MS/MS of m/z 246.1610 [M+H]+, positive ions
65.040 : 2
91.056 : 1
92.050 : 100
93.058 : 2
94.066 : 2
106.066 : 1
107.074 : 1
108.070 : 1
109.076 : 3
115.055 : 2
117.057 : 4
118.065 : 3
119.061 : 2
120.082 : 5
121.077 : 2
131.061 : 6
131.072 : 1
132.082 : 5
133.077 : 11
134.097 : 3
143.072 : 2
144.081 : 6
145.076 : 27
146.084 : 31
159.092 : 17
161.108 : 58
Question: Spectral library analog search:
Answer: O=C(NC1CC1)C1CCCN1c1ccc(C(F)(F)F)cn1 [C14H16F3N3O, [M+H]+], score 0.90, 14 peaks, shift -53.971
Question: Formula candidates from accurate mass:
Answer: C11H20FN3O2 (-0.9 ppm), C12H24NO2P (-3.0 ppm), C14H19N3O (+3.7 ppm), C13H24ClNO (-3.7 ppm); 5 CHNOPSFCl formulas within 10 ppm
Question: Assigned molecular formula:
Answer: C14H19N3O
Question: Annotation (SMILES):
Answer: Cc1cccc(N2CCCC2C(=O)NC2CC2)n1
Question: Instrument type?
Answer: Bruker timsTOF Pro 2
Question: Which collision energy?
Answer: 60 eV
